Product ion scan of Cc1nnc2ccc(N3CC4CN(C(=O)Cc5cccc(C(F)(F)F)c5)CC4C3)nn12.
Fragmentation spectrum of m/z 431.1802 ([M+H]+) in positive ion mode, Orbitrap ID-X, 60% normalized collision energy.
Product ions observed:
135.066:100[C6H7N4+] 159.041:70 245.151:46[C12H17N6+] 202.108:24[C10H12N5+] 141.051:22[C8H7F2+] 431.181:21[C21H22F3N6O+] 44.049:19[C2H6N+] 82.065:19[C5H8N+] 91.054:18[C7H7+] 109.076:15[C6H9N2+] 176.093:15[C8H10N5+] 411.174:13[C21H21F2N6O+] 257.108:13[C15H14FN2O+] 200.092:12[C10H10N5+] 243.135:10[C12H15N6+] 80.049:8[C5H6N+] 162.077:7[C7H8N5+] 96.080:7[C6H10N+] 68.049:7[C4H6N+] 206.077:6[C12H10F2N+]
